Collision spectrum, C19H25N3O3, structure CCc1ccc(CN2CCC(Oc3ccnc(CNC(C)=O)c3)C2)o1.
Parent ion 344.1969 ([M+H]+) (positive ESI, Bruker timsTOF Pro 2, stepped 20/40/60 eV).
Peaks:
FAINT (below 5%): m/z 70.0663 79.0551 94.0420 108.0450 149.0714 344.1976
MODERATE (5-30%): m/z 125.0717 167.0822 178.1236 236.1403
INTENSE (above 30% of base peak): m/z 109.0654
Ion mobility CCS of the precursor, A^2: 183.1
